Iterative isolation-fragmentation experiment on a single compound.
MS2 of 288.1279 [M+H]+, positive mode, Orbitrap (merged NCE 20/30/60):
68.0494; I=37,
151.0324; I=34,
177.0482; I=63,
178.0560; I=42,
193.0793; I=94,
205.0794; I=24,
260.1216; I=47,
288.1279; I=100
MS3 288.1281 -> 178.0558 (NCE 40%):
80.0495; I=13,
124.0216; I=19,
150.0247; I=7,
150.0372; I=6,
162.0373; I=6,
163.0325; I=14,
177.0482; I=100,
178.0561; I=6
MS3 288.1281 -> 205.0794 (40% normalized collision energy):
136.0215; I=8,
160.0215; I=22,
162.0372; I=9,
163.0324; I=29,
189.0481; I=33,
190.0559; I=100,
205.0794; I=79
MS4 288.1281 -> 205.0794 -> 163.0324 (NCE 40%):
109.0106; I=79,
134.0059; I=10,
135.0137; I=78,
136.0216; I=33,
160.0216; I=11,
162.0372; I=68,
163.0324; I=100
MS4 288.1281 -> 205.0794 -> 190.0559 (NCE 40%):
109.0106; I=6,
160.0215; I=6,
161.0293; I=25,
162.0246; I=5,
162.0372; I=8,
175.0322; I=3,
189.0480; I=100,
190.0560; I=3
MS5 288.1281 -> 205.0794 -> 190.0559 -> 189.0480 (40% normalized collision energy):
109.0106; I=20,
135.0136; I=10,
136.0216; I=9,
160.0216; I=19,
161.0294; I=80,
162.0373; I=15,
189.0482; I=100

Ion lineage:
C14H18N5S+ -(C5H8N3)-> C9H10N2S+
C14H18N5S+ -(C3H5N3)-> C11H13N2S+ -(C3H6)-> C8H7N2S+
C14H18N5S+ -(C3H5N3)-> C11H13N2S+ -(CH3)-> C10H10N2S+ -(H)-> C10H9N2S+
1. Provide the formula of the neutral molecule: C14H17N5S
2. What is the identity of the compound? N-[(1-methyl-1H-1,2,3-triazol-5-yl)methyl]-2-(propan-2-yl)-1,3-benzothiazol-6-amine
3. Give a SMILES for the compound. CC(C)c1nc2ccc(NCc3cnnn3C)cc2s1
